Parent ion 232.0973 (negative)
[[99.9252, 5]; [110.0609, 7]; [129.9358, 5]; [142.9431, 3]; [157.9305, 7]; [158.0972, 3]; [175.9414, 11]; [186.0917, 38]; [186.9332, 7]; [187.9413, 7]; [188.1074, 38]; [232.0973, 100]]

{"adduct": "[M-H]-", "formula": "C13H15NO3", "fragments": "188.1074 C12H14NO-; 186.0917 C12H12NO-; 158.0972 C11H12N-; 110.0609 C6H8NO-", "neutral_losses": "CO2 (carbon dioxide) to 188.1074; CH2O2 (formic acid (or H2O + CO)) to 186.0917", "rdbe": "7", "smiles": "OC(=O)C1CCCCN1C(=O)c1ccccc1", "instrument": "Orbitrap ID-X", "collision_energy": "NCE 20"}
